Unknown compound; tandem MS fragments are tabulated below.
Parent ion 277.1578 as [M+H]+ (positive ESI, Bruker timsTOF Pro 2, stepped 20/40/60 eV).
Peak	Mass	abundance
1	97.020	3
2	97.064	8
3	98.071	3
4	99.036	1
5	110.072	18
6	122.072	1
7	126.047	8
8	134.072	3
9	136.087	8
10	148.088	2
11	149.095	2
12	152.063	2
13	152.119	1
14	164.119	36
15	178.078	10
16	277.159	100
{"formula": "C13H17FN6", "smiles": "N1(c2ncc(F)cn2)CCC(Cc2nncn2C)CC1"}
